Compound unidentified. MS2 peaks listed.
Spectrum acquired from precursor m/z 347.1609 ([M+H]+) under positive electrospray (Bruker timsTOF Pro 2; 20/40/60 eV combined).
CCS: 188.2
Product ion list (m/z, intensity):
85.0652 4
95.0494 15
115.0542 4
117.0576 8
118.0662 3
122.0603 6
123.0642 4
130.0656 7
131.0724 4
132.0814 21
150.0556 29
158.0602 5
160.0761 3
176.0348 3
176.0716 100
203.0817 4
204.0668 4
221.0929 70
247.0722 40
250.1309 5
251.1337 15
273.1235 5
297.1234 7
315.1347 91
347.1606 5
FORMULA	C18H22N2O5
GROUPS	carboxylic acid; amide; lactam; methoxy; benzene ring
SMILES	COC1(CC(=O)NC2CCc3cc(C(=O)O)ccc3NC2=O)CCC1
NAME	3-[2-(1-methoxycyclobutyl)acetamido]-2-oxo-2,3,4,5-tetrahydro-1H-1-benzazepine-7-carboxylic acid
